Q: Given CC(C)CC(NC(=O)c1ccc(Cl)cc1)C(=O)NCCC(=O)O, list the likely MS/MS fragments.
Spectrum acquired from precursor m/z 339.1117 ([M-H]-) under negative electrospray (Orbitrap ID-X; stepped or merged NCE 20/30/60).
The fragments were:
(41.9979, 0.33) = CNO-, (88.0396, 0.23) = C3H6NO2-, (250.0630, 0.15) = C13H13ClNO2-, (267.0893, 1.00) = C13H16ClN2O2-, (339.1104, 0.25) = C16H20ClN2O4-
